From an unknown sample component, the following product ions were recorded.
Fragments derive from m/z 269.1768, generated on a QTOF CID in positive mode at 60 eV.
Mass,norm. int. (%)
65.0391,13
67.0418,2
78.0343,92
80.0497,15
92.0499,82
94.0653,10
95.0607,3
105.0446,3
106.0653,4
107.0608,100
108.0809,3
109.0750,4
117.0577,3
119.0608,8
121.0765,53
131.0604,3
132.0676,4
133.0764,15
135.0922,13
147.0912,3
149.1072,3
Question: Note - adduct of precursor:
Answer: [M+H]+
Question: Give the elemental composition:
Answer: C16H20N4
Question: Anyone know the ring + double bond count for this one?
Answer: 9
Question: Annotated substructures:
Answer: aniline nitrogen, pyridine
Question: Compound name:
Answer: 1-(6-methylpyridin-2-yl)-4-(pyridin-2-yl)-1,4-diazepane
Question: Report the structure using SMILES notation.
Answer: Cc1cccc(N2CCCN(c3ccccn3)CC2)n1
